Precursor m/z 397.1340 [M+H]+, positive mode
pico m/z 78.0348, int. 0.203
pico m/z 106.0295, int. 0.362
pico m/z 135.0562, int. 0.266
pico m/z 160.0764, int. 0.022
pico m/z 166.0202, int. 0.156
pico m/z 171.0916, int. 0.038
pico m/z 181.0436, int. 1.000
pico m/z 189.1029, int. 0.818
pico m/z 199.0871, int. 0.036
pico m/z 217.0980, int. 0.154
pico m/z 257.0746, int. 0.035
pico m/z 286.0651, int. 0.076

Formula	C20H20N4O3S
Fragments	286.0651 C14H12N3O2S+, 217.0980 C12H13N2O2+, 189.1029 C11H13N2O+, 181.0436 C8H9N2OS+, 166.0202 C7H6N2OS+, 135.0562 C7H7N2O+, 106.0295 C6H4NO+, 78.0348 C5H4N+
Smiles	COc1cccc2sc(NC(=O)C3CCN(C(=O)c4ccccn4)CC3)nc12
Instrument	Bruker timsTOF Pro 2
Collision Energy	40 eV
Ccs	188.4
